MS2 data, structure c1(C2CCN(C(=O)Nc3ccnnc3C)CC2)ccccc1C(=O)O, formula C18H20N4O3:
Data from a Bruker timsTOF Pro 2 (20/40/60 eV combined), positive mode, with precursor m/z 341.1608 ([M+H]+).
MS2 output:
91.0552 6%
111.0563 9%
115.0553 10%
117.0707 17%
127.0550 8%
128.0629 37%
136.0514 100%
141.0707 5%
143.0865 37%
145.1021 9%
152.0628 4%
153.0705 7%
157.0655 5%
159.0813 5%
171.0819 22%
188.1080 8%
206.1186 92%
214.0873 5%
232.0976 10%
341.1613 66%
CCS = 187.9
